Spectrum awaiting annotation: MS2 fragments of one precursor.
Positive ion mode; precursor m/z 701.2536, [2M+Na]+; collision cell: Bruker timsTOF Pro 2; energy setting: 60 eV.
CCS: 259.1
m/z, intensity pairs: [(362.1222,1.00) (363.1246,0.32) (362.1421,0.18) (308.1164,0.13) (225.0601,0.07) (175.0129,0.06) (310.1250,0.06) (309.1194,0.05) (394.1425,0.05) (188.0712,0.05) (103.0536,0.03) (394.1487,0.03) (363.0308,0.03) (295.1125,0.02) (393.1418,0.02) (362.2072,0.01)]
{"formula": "C17H17N5O3", "name": "methyl 5-[(1-ethyl-1H-pyrazol-4-yl)carbamoyl]-1-phenyl-1H-pyrazole-3-carboxylate", "smiles": "CCn1cc(NC(=O)c2cc(C(=O)OC)nn2-c2ccccc2)cn1"}
